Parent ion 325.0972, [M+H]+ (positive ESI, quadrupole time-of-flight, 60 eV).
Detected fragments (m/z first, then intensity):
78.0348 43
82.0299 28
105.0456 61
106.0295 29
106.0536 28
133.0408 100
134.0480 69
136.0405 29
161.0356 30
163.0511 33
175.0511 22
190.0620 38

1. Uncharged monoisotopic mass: 324.0892
2. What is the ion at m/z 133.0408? C7H5N2O+
3. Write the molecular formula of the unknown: C13H16N4O4S
4. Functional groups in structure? amide, sulfonamide, pyridine, piperidine
5. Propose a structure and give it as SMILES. Cc1noc2ncc(C(=O)N3CCCC(S(N)(=O)=O)C3)cc12
